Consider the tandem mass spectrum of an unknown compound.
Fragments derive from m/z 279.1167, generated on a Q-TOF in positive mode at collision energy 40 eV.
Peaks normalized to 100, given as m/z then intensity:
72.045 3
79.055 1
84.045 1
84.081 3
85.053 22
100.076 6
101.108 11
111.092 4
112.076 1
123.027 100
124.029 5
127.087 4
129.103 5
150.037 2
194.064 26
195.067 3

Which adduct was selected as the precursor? [M+H]+. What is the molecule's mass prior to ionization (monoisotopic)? 278.1089. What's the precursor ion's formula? C14H19N2O2S+. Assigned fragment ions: 194.064 C10H12NOS+; 129.103 C6H13N2O+; 127.087 C6H11N2O+; 123.027 C7H7S+; 111.092 C6H11N2+; 101.108 C5H13N2+; 100.076 C5H10NO+; 85.053 C4H7NO+. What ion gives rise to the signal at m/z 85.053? C4H7NO+. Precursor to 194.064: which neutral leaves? C4H7NO. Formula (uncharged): C14H18N2O2S. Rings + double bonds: 7. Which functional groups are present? amide; lactam; thioether; benzene ring; piperazine. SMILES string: CCC1C(=O)NCCN1C(=O)CSc1ccccc1.
